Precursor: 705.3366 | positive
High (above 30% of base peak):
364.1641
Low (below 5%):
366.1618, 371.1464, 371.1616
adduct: [2M+Na]+
formula: C19H23N3O3
instrument: Bruker timsTOF Pro 2
collision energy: 20 eV
ccs: 262.1
